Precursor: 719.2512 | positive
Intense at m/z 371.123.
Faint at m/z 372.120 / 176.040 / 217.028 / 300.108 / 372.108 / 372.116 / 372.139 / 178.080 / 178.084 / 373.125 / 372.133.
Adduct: [2M+Na]+
Neutral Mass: 348.1321
Formula: C17H20N2O6
Smiles: O=C(O)CCN(C(=O)c1ccc2c(c1)OCC(=O)N2)C1CCOCC1
Instrument: Bruker timsTOF Pro 2
Collision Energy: 20/40/60 eV combined
Ccs: 262.9
